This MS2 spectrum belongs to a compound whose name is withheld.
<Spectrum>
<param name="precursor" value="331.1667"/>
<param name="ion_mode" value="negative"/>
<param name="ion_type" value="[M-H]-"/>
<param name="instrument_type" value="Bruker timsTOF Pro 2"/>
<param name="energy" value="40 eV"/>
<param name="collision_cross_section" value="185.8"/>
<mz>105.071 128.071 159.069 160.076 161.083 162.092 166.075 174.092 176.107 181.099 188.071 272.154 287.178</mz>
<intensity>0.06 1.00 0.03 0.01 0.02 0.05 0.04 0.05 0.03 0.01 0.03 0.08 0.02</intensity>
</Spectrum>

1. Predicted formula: C18H24N2O4
2. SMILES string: Cc1ccc(C)c(C(=O)N(C)CC(=O)N2CCC(C(=O)O)CC2)c1
